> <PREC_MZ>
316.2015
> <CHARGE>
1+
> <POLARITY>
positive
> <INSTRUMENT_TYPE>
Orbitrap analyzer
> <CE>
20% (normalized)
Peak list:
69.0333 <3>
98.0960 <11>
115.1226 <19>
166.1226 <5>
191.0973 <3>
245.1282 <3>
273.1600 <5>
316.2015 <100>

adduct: [M+H]+
neutral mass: 315.1947
precursor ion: C18H26N3O2+
fragments: 273.1600 C16H21N2O2+; 115.1226 C6H15N2+; 98.0960 C6H12N+
formula: C18H25N3O2
rdbe: 8
groups: amide, lactam, tertiary amine, benzene ring, piperazine
smiles: CCN1CCN(C(=O)Cc2cccc(N3CCCC3=O)c2)CC1
name: 1-{3-[2-(4-ethylpiperazin-1-yl)-2-oxoethyl]phenyl}pyrrolidin-2-one
